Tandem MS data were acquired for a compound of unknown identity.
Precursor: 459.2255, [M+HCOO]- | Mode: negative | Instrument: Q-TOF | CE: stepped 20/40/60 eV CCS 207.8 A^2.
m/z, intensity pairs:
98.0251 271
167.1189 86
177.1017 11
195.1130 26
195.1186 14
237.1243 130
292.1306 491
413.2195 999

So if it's [M+HCOO]-, the molecule itself is 459.2255 - 44.9982 = 414.2273 Da.
formula_candidates=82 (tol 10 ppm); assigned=C22H30N4O4; error=+1.4 ppm; rdbe=10
Observed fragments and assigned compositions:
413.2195 C22H29N4O4-, loss of formic acid from the adduct (CH2O2)
292.1306 C14H18N3O4-, loss of C9H13NO2
237.1243 C12H17N2O3-, loss of C11H14N2O3
167.1189 C9H15N2O-, loss of C14H16N2O5
98.0251 C4H4NO2-, loss of C19H27N3O4
Conclusion: 3-{[benzyl(methyl)carbamoyl]amino}-N-[4-(2,5-dioxopyrrolidin-1-yl)cyclohexyl]propanamide, C22H30N4O4, CN(Cc1ccccc1)C(=O)NCCC(=O)NC1CCC(N2C(=O)CCC2=O)CC1.
